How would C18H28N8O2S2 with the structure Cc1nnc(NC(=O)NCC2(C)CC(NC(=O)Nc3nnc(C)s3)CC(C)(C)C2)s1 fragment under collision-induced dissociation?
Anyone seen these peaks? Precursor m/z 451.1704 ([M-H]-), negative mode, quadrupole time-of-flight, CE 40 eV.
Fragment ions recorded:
114.0133 1.000 C3H4N3S- | 336.1512 0.136 C15H22N5O2S- | 310.1723 0.082 C14H24N5OS- | 72.9868 0.043
